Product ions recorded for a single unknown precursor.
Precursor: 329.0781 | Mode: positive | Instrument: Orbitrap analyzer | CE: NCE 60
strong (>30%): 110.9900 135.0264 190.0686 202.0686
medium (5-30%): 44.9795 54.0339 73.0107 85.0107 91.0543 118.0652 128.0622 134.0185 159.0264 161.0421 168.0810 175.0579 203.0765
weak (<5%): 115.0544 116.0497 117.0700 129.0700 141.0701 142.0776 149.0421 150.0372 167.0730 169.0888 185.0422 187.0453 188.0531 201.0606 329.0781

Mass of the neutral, [M+H]+ basis: 329.0781 - 1.0073 = 328.0708 Da
Candidate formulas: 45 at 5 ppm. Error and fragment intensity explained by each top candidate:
C17H16N2OS2 +1.3 ppm, 100%
C14H17FN2O2S2 -2.2 ppm, 100%
C12H11F3N6S -3.0 ppm, 86%
Rather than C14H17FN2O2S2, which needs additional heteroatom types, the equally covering C17H16N2OS2 is selected (+1.3 ppm, RDBE 11).
Formulas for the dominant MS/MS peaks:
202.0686 C12H12NS+, loss of C5H5NOS
190.0686 C11H12NS+, loss of C6H5NOS
159.0264 C10H7S+, loss of C7H10N2OS
110.9900 C5H3OS+, loss of C12H14N2S
85.0107 C4H5S+, loss of C13H12N2OS
Observed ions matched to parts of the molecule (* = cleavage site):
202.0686 *Cc1sc(-c2ccccc2C)nc1C
190.0686 *c1sc(-c2ccccc2C)nc1C
110.9900 *C(=O)c1ccsc1
85.0107 *c1ccsc1
Hence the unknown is Cc1ccccc1-c1nc(C)c(CNC(=O)c2ccsc2)s1, corresponding to C17H16N2OS2.
